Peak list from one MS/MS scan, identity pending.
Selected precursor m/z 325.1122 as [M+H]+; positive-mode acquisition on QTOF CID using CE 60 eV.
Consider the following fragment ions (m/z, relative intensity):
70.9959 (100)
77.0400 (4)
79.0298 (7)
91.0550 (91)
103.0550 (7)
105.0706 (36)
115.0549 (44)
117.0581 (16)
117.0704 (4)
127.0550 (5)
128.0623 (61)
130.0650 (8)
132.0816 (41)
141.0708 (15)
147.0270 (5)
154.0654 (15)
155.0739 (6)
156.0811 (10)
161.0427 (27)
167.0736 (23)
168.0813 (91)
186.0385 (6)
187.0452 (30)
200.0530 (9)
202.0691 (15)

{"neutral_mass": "324.1045", "formula": "C17H16N4OS", "groups": "amide; benzene ring; thiazole", "smiles": "O=C(NCc1csc(CCc2ccccc2)n1)c1cnccn1"}
